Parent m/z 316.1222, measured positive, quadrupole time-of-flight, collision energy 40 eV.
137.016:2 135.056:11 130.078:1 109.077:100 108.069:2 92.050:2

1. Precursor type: [M+H]+
2. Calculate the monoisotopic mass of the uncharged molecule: 315.1138
3. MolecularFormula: C17H18ClN3O
4. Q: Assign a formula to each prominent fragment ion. 135.056 C7H7N2O+, 109.077 C6H9N2+
5. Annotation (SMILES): Cc1cnccc1NC(=O)NC1(c2ccc(Cl)cc2)CCC1
